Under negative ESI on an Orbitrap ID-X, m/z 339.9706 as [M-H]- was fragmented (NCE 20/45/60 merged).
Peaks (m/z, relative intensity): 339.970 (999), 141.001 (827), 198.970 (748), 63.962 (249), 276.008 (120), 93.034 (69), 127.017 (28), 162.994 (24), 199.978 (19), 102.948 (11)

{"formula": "C13H9Cl2N3O2S", "rdbe": "10", "groups": "aniline nitrogen; sulfonamide; benzene ring; imidazole; aryl chloride", "smiles": "O=S(=O)(Nc1nc2cc(Cl)c(Cl)cc2[nH]1)c1ccccc1", "name": "N-(5,6-dichloro-1H-benzimidazol-2-yl)benzenesulfonamide"}
